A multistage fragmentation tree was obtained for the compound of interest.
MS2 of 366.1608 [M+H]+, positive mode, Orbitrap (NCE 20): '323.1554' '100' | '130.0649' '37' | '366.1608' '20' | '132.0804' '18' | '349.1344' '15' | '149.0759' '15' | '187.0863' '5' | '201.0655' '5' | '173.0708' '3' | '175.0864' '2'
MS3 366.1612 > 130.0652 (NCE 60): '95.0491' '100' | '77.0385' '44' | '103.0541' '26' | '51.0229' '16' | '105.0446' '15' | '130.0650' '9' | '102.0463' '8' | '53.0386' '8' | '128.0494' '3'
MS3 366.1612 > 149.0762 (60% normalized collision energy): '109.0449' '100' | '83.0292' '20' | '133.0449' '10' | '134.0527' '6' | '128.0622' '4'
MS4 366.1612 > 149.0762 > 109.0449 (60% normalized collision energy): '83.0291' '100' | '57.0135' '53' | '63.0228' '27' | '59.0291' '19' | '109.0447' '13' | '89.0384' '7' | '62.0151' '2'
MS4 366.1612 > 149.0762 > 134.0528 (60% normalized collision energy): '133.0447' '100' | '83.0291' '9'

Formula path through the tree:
C21H21FN3O2+ -(C12H13FN2O2)-> C9H8N+
C21H21FN3O2+ -(C11H11N3O2)-> C10H10F+ -(C3H4)-> C7H6F+
C21H21FN3O2+ -(C11H11N3O2)-> C10H10F+ -(CH3)-> C9H7F+
FORMULA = C21H20FN3O2
SMILES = NC(=O)c1cn(CC(=O)N2CCCC2c2ccc(F)cc2)c2ccccc12
